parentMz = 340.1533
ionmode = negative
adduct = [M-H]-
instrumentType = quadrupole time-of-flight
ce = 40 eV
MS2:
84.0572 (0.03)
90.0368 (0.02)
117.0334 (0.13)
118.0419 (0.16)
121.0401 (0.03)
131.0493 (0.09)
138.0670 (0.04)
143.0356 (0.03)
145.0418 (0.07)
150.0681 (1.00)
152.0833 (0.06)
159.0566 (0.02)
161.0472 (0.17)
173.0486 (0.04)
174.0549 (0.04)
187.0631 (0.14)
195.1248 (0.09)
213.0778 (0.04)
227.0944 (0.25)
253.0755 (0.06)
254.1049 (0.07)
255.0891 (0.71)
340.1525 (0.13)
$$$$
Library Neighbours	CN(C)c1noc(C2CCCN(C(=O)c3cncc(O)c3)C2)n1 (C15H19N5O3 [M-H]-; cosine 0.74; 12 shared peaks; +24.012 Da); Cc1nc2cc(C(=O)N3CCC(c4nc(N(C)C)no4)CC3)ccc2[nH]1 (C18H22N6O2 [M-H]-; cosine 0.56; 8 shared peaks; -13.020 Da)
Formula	C16H19N7O2
Precursor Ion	C16H18N7O2-
Fragments	227.0944 C12H11N4O-, 187.0631 C9H7N4O-, 161.0472 C7H5N4O-, 150.0681 C7H8N3O-, 118.0419 C6H4N3-
Groups	amide; benzene ring; piperidine
Name	5-[1-(1H-1,2,3-benzotriazole-7-carbonyl)piperidin-4-yl]-N,N-dimethyl-1,2,4-oxadiazol-3-amine
Smiles	CN(C)c1noc(C2CCN(C(=O)c3cccc4nn[nH]c34)CC2)n1
